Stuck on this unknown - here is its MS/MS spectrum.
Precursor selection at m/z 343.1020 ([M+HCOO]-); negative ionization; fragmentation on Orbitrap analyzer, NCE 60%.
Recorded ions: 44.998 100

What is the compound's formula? C13H13F3N4O. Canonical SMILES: CCC(=O)NCc1cn(-c2cccc(C(F)(F)F)c2)nn1.
